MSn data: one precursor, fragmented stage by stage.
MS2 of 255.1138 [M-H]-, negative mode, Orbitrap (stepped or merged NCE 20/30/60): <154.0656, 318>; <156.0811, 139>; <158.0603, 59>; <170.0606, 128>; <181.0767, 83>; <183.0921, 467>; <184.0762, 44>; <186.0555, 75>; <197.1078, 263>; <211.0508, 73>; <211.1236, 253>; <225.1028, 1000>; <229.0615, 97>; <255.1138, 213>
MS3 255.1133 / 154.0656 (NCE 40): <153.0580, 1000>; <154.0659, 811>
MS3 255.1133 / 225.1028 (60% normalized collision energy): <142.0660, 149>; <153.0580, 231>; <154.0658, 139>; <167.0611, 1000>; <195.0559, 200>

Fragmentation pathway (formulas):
C15H15N2O2-, minus C4H7NO2 gives C11H8N-
C15H15N2O2-, minus CH2O gives C14H13N2O-
Formula	C15H16N2O2
Smiles	O=C(O)c1c2c(nc3ccccc13)CCN(CC)C2
